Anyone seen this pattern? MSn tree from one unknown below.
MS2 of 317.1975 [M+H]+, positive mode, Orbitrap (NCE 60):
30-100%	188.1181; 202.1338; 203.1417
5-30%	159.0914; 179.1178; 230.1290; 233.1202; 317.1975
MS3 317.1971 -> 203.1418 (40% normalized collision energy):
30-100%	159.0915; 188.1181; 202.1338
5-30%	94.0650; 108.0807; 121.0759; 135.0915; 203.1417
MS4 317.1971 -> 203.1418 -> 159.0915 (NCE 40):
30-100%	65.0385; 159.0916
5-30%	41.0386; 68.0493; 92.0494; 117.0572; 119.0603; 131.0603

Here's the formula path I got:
C17H25N4O2+ -(C5H8NO2)-> C12H17N3+ -(C2H6N)-> C10H11N2+
What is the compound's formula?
C17H24N4O2
Assigned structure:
C1CC1c1nc2c(c(N(C)CC(=O)N3CCOCC3)n1)CCC2
